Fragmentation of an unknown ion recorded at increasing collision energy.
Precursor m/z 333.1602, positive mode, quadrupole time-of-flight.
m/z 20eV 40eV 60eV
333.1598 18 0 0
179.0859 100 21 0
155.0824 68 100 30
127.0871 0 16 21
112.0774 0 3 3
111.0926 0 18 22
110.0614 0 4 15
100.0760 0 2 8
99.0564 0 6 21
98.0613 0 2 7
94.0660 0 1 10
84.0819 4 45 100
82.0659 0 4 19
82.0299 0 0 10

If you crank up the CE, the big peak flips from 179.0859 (C6H15N2O2S+) to 84.0819 (C5H10N+).
{"adduct": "[M+H]+", "formula": "C13H24N4O4S", "smiles": "CS(=O)(=O)NC1CCN(C(=O)NC2CCCCNC2=O)CC1"}
